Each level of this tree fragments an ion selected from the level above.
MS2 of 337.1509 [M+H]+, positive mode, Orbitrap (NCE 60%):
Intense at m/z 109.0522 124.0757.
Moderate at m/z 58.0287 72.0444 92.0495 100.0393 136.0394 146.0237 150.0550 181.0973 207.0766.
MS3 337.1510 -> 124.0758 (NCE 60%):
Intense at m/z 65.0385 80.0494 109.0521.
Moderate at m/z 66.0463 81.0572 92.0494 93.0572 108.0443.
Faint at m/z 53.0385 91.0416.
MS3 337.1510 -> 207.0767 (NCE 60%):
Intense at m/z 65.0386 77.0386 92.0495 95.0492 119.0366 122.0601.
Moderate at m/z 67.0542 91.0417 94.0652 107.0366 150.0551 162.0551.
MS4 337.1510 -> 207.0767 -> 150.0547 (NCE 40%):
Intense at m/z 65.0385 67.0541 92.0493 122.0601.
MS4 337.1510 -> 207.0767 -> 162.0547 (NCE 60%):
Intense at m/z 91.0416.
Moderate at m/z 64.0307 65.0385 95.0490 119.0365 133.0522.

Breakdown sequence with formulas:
C15H21N4O5+ -(C8H11N3O4)-> C7H10NO+
C15H21N4O5+ -(C5H10N2O2)-> C10H11N2O3+ -(C2H3NO)-> C8H8NO2+
C15H21N4O5+ -(C5H10N2O2)-> C10H11N2O3+ -(CH3NO)-> C9H8NO2+
Composition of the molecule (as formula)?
C15H20N4O5
Putative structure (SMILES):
CNC(=O)c1ccc(OC)c(NC(=O)CNC(=O)CNC(C)=O)c1
